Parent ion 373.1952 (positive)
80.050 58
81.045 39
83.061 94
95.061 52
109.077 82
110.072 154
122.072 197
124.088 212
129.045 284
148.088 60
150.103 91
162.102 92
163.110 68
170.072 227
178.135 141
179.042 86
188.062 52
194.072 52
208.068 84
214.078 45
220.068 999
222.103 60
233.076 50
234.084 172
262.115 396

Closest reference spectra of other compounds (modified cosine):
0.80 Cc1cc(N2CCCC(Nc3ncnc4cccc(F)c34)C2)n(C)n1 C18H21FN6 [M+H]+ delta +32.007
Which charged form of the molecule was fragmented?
[M+H]+
Candidate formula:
C19H22F2N6
Annotate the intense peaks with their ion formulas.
262.115 C14H14F2N3+, 220.068 C11H8F2N3+, 129.045 C8H5N2+
What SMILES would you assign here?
Cc1cc(N2CCCC(Nc3nc(C(F)F)nc4ccccc34)C2)n(C)n1
Instrument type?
Bruker timsTOF Pro 2
Collision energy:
60 eV
CCS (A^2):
184.7
